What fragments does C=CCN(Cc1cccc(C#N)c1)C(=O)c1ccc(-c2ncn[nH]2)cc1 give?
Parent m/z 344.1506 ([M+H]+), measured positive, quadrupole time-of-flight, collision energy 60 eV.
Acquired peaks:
STRONG: 145.064, 116.050
MEDIUM: 118.053, 144.057, 89.040, 104.051, 213.078, 91.043, 90.038, 102.035
Ion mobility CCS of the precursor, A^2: 179.3
